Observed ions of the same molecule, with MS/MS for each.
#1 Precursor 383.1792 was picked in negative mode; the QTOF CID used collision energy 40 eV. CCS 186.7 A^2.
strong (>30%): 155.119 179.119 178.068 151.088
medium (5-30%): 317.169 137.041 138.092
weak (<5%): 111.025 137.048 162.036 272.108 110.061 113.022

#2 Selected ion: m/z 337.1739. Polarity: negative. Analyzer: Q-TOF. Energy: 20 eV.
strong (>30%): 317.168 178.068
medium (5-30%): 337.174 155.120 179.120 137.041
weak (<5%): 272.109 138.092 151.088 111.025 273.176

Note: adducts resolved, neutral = 338.1810 from 383.1792 as [M+HCOO]-, 338.1812 from 337.1739 as [M-H]-.
Suggest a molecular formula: C18H24F2N2O2. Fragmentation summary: from the [M-H]- precursor, 317.168 C18H22FN2O2-, 272.109 C16H15FNO2-, 178.068 C10H9FNO-, 155.120 C8H15N2O-. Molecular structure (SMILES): CCNC(=O)C1(NC(=O)CC(C)c2ccc(F)cc2F)CCCC1. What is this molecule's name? 1-[3-(2,4-difluorophenyl)butanamido]-N-ethylcyclopentane-1-carboxamide.
